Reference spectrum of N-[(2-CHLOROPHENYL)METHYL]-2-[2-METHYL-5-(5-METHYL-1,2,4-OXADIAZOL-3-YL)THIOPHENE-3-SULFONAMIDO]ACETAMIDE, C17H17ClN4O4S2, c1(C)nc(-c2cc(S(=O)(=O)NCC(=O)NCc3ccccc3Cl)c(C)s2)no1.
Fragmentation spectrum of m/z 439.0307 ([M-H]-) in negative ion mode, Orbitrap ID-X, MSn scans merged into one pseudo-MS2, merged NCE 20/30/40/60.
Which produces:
41.014 7 CHN2-
65.014 26 C3HN2-
82.996 8
83.025 49 C3H3N2O-
108.046 8
118.041 9
119.025 9
124.023 20
125.018 13
132.057 23
137.018 7 C6H5N2S-
139.034 13 C6H7N2S-
151.021 16
152.029 8
153.013 88
166.044 37
197.048 14 C9H10ClN2O-
333.058 100
397.019 15 C15H14ClN4O3S2-
439.030 22 C17H16ClN4O4S2-
